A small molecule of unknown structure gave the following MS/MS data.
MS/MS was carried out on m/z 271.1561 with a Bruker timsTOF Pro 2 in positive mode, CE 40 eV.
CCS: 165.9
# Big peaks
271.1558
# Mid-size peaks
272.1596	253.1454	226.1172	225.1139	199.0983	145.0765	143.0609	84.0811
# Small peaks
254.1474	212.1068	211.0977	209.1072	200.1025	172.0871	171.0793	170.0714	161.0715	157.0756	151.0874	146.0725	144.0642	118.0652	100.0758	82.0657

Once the [M+H]+ adduct is accounted for, M = 271.1561 - 1.0073 = 270.1488 Da.
Exam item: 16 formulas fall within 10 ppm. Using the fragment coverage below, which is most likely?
C15H18N4O +2.8 ppm, 78%
C7H22N6O3S +5.2 ppm, 68%
C8H15FN10 +8.5 ppm, 58%
The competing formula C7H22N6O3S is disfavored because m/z 145.0765, explained by C15H18N4O as C9H9N2+, is not a subformula ion of it.
Fragment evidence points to C15H18N4O; deviation +2.8 ppm, 9 rings plus double bonds.
Product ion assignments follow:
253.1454 C15H17N4+, loss of water (H2O)
225.1139 C13H13N4+, loss of C2H6O
199.0983 C11H11N4+, loss of C4H8O
145.0765 C9H9N2+, loss of C6H10N2O
143.0609 C9H7N2+, loss of C6H12N2O
84.0811 C5H10N+, loss of C10H9N3O; tetrahydropyridinium (piperidine type)
Bond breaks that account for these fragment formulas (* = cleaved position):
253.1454 *C1CCCN(c2cc(Nc3ccccc3)ncn2)C1
84.0811 *C1CCCN(*)C1
These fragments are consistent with (3R)-1-[6-(phenylamino)pyrimidin-4-yl]piperidin-3-ol, C15H18N4O (OC1CCCN(c2cc(Nc3ccccc3)ncn2)C1).
